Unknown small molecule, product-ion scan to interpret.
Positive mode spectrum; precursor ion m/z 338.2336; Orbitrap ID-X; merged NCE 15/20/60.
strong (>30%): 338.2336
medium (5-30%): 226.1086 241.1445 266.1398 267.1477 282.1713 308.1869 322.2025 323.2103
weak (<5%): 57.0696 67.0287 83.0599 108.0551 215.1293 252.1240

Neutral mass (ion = [M+H]+): 338.2336 - 1.0073 = 337.2263 Da.
How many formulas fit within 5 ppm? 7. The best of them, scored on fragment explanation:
C16H32FNO5 -0.4 ppm, 92%
C20H27N5 -1.0 ppm, 96%
C17H36FNS2 -3.0 ppm, 64%
Note: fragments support C20H27N5 best. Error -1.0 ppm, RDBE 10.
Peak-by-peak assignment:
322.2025 C19H24N5+, loss of CH4
282.1713 C16H20N5+, loss of butene (C4H8)
267.1477 C15H17N5+, loss of C5H11
266.1398 C15H16N5+, loss of C5H12
226.1086 C12H12N5+, loss of C8H16
Proposed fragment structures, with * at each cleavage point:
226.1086 *Nc1cc(C)nc2nc(-c3ccc(*)cc3)nn12
The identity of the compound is c1(C(C)(C)C)ccc(-c2nc3nc(C)cc(NCCCC)n3n2)cc1, formula C20H27N5.
Isomeric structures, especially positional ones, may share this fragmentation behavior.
